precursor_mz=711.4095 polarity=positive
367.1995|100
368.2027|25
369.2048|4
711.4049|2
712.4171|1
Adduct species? [2M+Na]+. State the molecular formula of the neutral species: C20H28N2O3. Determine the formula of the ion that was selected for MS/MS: C40H56N4NaO6+. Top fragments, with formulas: 367.1995 C20H28N2NaO3+. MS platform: Bruker timsTOF Pro 2. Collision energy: 20 eV. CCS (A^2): 270.1.
